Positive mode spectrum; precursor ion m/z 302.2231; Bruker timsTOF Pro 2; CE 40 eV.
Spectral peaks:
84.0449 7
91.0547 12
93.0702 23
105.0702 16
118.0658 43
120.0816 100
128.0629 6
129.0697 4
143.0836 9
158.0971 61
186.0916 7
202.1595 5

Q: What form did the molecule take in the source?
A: [M+H]+
Q: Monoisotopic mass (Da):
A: 301.2154
Q: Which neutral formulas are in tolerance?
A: C18H27N3O (+1.4 ppm), C8H25F2N9O (+2.7 ppm), C17H32ClNO (-4.7 ppm); 8 CHNOPSFCl formulas within 10 ppm
Q: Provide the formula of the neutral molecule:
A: C18H27N3O
Q: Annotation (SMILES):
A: CC1CCCCN1Cc1ccccc1CNC(=O)C1(N)CC1
